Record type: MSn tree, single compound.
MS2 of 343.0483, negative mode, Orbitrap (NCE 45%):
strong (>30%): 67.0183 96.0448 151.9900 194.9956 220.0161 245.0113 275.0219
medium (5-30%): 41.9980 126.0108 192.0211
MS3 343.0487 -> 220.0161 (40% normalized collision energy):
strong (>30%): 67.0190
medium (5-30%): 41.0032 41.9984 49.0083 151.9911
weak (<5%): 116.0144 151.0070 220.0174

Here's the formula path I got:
C17H12ClN2O4- -(C6H5NO2)-> C11H7ClNO2-
{"adduct": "[M-H]-", "formula": "C17H13ClN2O4", "smiles": "O=C(Nc1ccc(Cl)cc1C(=O)NCc1ccco1)c1ccco1"}
